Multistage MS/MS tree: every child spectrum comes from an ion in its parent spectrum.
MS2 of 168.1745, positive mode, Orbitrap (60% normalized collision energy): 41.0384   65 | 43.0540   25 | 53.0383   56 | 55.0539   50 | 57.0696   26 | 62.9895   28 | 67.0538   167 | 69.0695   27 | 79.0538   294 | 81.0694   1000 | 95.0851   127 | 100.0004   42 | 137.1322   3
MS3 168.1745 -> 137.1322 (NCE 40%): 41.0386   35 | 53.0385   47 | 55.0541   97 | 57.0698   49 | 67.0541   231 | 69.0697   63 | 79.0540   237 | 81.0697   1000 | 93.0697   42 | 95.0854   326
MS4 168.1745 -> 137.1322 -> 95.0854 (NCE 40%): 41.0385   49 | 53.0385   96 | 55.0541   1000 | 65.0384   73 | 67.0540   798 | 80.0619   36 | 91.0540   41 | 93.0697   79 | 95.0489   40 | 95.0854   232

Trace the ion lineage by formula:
C11H22N+ -(CH5N)-> C10H17+ -(C3H6)-> C7H11+
adduct: [M+H]+
formula: C11H21N
class: Lipids and lipid-like molecules > Prenol lipids > Monoterpenoids
name: N,2,3,3-tetramethylbicyclo[2.2.1]heptan-2-amine
smiles: CNC1(C)C2CCC(C2)C1(C)C
